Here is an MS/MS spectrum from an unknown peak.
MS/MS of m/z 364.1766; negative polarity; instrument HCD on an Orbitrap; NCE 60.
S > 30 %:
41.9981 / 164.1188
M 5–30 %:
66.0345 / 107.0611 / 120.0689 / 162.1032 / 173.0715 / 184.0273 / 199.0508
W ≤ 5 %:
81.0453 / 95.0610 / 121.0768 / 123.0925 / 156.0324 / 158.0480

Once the [M-H]- adduct is accounted for, M = 364.1766 + 1.0073 = 365.1839 Da.
A 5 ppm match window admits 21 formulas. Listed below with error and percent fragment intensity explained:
C13H28N5O5P +2.9 ppm, 85%
C20H23N5O2 -3.6 ppm, 100%
C11H25FN9O2P -3.9 ppm, 97%
C12H25ClFN9O -4.3 ppm, 97%
Given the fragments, C20H23N5O2 is the most plausible formula (-3.6 ppm; RDBE 12).
Consistent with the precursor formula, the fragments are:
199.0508 C11H7N2O2-, loss of C9H15N3
173.0715 C10H9N2O-, loss of C10H13N3O
164.1188 C9H14N3-, loss of C11H8N2O2
107.0611 C6H7N2-, loss of C14H15N3O2
41.9981 CNO-, loss of C19H22N4O; cyanate
The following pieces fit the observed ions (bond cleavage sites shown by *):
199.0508 *C(=O)Nc1ccc2ccc(=O)n(C)c2c1
173.0715 *Nc1ccc2ccc(=O)n(C)c2c1
164.1188 *N1CCC(c2cn[nH]c2C)CC1
Hence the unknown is Cc1[nH]ncc1C1CCN(C(=O)Nc2ccc3ccc(=O)n(C)c3c2)CC1, corresponding to C20H23N5O2.
